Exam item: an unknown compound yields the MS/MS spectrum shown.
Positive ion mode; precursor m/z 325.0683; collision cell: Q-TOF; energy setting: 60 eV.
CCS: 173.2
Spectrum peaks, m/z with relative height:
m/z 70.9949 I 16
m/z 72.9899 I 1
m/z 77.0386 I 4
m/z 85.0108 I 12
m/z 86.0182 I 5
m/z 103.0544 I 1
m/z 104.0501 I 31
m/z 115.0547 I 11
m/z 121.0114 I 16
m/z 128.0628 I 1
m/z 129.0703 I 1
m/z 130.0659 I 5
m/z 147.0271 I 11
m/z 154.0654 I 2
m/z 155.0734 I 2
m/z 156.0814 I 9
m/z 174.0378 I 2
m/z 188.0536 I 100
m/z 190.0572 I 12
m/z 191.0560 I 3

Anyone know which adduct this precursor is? [M+H]+
Exact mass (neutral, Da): 324.0602
Precursor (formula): C14H17N2O3S2+
Loss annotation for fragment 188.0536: C3H7NO3S
Motif-indicating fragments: 77.0386 = phenyl
Molecular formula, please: C14H16N2O3S2
How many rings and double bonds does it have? 8
Q: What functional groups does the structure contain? amide, benzene ring, thiazole
Assigned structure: Cc1nc(-c2ccccc2)sc1CS(=O)(=O)C(C)C(N)=O
Identity: 2-[(4-methyl-2-phenyl-1,3-thiazol-5-yl)methanesulfonyl]propanamide
